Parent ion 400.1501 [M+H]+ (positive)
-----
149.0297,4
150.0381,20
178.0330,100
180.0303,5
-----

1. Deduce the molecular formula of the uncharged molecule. C21H22FN3O2S
2. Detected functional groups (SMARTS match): amide, secondary amine, benzene ring, piperidine, thiazole, aryl fluoride
3. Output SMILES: Cn1c(=O)sc2cc(CNC3CCN(C(=O)c4ccccc4F)CC3)ccc21
4. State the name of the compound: 6-({[1-(2-fluorobenzoyl)piperidin-4-yl]amino}methyl)-3-methyl-2,3-dihydro-1,3-benzothiazol-2-one
5. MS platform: Bruker timsTOF Pro 2
6. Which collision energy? 40 eV
7. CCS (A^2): 196.4
